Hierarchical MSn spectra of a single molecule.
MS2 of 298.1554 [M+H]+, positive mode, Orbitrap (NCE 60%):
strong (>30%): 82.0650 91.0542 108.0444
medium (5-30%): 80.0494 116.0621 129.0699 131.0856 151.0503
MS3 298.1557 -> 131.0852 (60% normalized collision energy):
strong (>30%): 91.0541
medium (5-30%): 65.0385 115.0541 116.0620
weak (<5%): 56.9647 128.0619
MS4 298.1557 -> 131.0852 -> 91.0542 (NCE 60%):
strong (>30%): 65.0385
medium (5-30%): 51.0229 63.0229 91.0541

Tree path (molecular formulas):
C17H20N3O2+ -(C7H9N3O2)-> C10H11+ -(C3H4)-> C7H7+
1. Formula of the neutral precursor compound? C17H19N3O2
2. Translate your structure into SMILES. Cn1cc(C(N)=O)cc1C(=O)NCC1CC1c1ccccc1
